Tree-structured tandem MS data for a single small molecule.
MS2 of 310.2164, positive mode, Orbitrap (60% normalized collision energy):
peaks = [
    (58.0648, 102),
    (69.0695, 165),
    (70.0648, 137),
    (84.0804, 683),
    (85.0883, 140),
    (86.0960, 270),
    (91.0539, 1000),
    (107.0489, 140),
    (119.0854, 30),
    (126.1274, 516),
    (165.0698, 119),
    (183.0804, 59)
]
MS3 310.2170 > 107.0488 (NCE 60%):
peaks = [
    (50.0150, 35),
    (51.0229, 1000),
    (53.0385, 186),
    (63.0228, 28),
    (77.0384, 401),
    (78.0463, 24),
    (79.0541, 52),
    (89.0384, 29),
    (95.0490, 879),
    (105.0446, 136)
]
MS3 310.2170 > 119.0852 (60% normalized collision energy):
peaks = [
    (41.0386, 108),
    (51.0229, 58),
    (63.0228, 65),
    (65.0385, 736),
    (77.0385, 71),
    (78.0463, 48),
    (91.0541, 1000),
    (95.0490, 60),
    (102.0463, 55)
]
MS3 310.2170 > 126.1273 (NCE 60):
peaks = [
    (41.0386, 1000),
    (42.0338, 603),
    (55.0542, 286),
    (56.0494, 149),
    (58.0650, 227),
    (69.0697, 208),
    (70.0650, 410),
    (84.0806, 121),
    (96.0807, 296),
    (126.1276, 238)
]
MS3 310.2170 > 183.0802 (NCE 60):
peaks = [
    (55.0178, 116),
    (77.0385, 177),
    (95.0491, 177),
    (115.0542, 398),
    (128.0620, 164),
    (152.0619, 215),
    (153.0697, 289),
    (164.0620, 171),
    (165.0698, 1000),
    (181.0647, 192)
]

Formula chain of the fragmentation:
C21H28NO+ -(C14H21N)-> C7H7O+
C21H28NO+ -(C12H17NO)-> C9H11+
C21H28NO+ -(C13H12O)-> C8H16N+
C21H28NO+ -(C8H17N)-> C13H11O+
Question: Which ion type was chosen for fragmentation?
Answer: [M+H]+
Question: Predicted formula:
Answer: C21H27NO
Question: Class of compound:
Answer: Benzenoids > Benzene and substituted derivatives > Diphenylmethanes
Question: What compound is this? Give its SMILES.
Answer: CC(COc1ccccc1Cc1ccccc1)N1CCCCC1
Question: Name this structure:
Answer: Benproperine
